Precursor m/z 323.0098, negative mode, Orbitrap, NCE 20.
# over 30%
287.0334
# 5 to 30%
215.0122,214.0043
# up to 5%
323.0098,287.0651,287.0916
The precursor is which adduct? [M-H]-
Write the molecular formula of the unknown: C13H10Cl2N4O2
Which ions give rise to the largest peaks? 287.0334 C13H8ClN4O2-; 215.0122 C10H4ClN4-; 214.0043 C10H3ClN4-
Resolved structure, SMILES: CCOC(=O)c1nn(-c2ccc(Cl)cc2Cl)c(N)c1C#N
